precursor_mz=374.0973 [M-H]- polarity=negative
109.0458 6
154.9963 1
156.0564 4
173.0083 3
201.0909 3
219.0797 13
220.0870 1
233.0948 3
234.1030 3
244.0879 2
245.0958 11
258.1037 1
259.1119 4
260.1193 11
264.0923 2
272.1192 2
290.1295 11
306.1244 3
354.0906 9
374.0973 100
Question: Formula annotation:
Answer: C18H18FN3O3S
Question: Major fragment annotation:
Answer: 354.0906 C18H16N3O3S-; 156.0564 C9H6N3-; 109.0458 C7H6F-
Question: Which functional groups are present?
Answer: aniline nitrogen; sulfonamide; benzene ring; imidazole; aryl fluoride
Question: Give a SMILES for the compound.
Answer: C1CCOC1c1nc2cc(NS(=O)(=O)c3cccc(C)c3F)ccc2[nH]1
Question: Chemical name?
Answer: 2-fluoro-3-methyl-N-[2-(oxolan-2-yl)-1H-1,3-benzodiazol-5-yl]benzene-1-sulfonamide
Question: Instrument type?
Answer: Bruker timsTOF Pro 2
Question: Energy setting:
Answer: 20/40/60 eV combined
Question: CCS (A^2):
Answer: 190.1
